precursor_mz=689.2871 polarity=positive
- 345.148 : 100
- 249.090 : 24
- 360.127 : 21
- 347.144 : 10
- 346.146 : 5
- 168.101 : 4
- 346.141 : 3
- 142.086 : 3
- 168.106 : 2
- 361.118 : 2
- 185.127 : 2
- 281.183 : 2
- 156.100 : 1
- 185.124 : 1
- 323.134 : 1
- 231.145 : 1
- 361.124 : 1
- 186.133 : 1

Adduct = [2M+H]+
Formula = C15H24N2O5S
Groups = carboxylic acid; amide; sulfonamide; pyrrolidine
Smiles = C1C(S(=O)(=O)N2CC(C)C(C(=O)O)C2)CN1C(=O)C1CCCC1
Name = rac-(3R,4R)-1-[(1-cyclopentanecarbonylazetidin-3-yl)sulfonyl]-4-methylpyrrolidine-3-carboxylic acid
Instrument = Bruker timsTOF Pro 2
Collision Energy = 40 eV
Ccs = 258.2
